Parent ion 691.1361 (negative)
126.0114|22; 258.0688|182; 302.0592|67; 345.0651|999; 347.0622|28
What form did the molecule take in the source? [2M-H]-
Give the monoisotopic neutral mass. 346.0720
Best-fit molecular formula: C17H15ClN2O4
Main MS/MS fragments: 345.0651 C17H14ClN2O4-, 302.0592 C16H13ClNO3-, 258.0688 C15H13ClNO-
Proposed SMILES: C(=O)(CCc1ccc(C(=O)O)cc1)Nc1ccc(Cl)c(C(N)=O)c1
MS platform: Bruker timsTOF Pro 2
CE: stepped 20/40/60 eV
Collision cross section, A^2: 253.7
